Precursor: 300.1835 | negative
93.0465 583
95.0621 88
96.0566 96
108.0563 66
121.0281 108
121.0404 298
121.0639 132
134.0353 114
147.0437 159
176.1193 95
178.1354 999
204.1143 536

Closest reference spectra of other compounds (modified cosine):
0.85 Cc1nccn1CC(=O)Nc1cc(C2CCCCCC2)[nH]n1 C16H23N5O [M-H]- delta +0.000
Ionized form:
[M-H]-
Monoisotopic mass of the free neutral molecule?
301.1903
Possible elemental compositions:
C16H23N5O (+1.7 ppm), C15H28ClN3O (-4.4 ppm), C15H27NO5 (+6.2 ppm), C13H27N5OS (-9.5 ppm); 10 CHNOPSFCl formulas within 10 ppm
Formula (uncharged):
C16H23N5O
Write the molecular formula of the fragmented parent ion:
C16H22N5O-
Product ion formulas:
204.1143 C11H14N3O-; 178.1354 C10H16N3-; 147.0437 C7H5N3O-; 121.0404 C6H5N2O-; 93.0465 C5H5N2-
What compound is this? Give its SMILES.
N(C(=O)Cc1cc(C)[nH]n1)c1cc(C2CCCCCC2)[nH]n1
Instrument:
Bruker timsTOF Pro 2
Collision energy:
60 eV
CCS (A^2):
184.1
